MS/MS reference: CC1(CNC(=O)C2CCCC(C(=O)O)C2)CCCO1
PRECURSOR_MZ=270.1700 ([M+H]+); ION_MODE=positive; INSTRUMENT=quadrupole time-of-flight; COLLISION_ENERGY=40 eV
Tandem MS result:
strong at m/z 81.0702 [C6H9+].
medium at m/z 154.0870 [C8H12NO2+], 126.0924 [C7H12NO+], 109.0653 [C7H9O+], 108.0810 [C7H10N+], 99.0806 [C6H11O+], 98.0963 [C6H12N+], 79.0543 [C6H7+].
